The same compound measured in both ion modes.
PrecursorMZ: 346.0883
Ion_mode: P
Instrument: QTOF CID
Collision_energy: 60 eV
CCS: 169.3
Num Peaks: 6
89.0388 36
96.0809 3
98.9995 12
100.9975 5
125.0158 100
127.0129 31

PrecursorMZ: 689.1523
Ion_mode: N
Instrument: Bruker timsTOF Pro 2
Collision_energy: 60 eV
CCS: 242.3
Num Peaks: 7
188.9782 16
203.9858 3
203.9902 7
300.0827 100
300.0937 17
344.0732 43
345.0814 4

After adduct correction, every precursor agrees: 345.0810 from 346.0883 as [M+H]+, 345.0798 from 689.1523 as [2M-H]-.
- Candidate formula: C15H20ClNO4S
- Peak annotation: from the [2M-H]- precursor, 344.0732 C15H19ClNO4S-, 300.0827 C14H19ClNO2S-, 203.9902 C7H7ClNO2S-, 188.9782 C7H6ClO2S-
- Resolved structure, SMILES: OC(=O)CCC1CCCN(S(=O)(=O)c2cc(Cl)ccc2C)C1
